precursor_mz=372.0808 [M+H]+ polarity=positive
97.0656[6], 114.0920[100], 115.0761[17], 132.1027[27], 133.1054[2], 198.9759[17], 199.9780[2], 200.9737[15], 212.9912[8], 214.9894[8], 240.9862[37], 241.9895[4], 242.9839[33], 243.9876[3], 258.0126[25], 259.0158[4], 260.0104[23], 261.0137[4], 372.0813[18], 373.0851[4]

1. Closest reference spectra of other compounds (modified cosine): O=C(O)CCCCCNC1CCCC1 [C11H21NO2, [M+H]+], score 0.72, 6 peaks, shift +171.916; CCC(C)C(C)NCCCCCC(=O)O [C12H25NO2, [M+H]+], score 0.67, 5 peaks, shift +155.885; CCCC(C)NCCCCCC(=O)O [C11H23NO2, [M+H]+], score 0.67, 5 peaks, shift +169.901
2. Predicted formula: C16H22BrNO4
3. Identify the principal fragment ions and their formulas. 258.0126 C10H13BrNO2+; 240.9862 C10H10BrO2+; 212.9912 C9H10BrO+; 198.9759 C8H8BrO+; 132.1027 C6H14NO2+; 115.0761 C6H11O2+; 114.0920 C6H12NO+; 97.0656 C6H9O+
4. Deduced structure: COc1ccc(Br)cc1CCC(=O)NC(C)(C)CCC(=O)O
5. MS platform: Bruker timsTOF Pro 2
6. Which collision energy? 20 eV
7. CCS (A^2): 179.0
